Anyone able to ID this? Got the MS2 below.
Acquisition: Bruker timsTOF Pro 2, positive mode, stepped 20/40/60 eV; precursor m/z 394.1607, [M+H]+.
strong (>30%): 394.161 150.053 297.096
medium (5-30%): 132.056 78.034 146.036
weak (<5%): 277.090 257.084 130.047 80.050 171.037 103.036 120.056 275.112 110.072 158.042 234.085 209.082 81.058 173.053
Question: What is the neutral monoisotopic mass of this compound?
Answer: 393.1525
Question: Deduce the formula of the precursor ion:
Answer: C17H19F3N7O+
Question: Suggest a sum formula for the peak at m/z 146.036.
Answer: C7H4N3O+
Question: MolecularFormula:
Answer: C17H18F3N7O
Question: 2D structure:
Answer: c1(-c2ccccn2)noc(C2(C(F)(F)F)CCN(Cc3ncnn3CC)C2)n1
